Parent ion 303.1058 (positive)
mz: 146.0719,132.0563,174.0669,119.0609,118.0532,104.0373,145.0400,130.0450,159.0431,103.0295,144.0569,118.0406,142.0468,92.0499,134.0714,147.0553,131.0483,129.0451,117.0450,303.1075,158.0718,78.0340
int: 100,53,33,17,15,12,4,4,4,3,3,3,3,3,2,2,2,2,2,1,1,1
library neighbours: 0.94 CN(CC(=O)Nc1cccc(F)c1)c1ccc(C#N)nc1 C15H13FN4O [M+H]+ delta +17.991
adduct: [M+H]+
candidate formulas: C9H20ClFN4O2S (+1.9 ppm), C15H12F2N4O (+2.0 ppm), C9H23ClN4OS2 (-5.5 ppm), C18H11FN4 (+5.8 ppm), C14H16F2O5 (+6.4 ppm); 50 CHNOPSFCl formulas within 10 ppm
formula: C15H12F2N4O
rdbe: 11
name: 2-[(6-cyanopyridin-3-yl)(methyl)amino]-N-(3,5-difluorophenyl)acetamide
smiles: CN(CC(=O)Nc1cc(F)cc(F)c1)c1ccc(C#N)nc1
instrument: Bruker timsTOF Pro 2
collision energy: 40 eV
ccs: 177.2
